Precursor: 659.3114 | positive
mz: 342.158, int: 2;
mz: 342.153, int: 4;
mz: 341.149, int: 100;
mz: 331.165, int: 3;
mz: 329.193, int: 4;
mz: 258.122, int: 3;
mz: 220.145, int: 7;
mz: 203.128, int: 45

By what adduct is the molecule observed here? [2M+Na]+
Elemental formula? C15H19FN6O
Proposed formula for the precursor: C30H38F2N12NaO2+
Which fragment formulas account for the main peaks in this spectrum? 341.149 C15H19FN6NaO+
Functional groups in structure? tertiary amine; urea; pyridine; piperazine; imidazole; aryl fluoride
Any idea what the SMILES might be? CN1CCN(C(=O)Nc2ccncc2F)CC1c1nccn1C
Name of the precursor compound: N-(3-fluoropyridin-4-yl)-4-methyl-3-(1-methyl-1H-imidazol-2-yl)piperazine-1-carboxamide
MS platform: Bruker timsTOF Pro 2
Energy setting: stepped 20/40/60 eV
CCS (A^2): 239.4
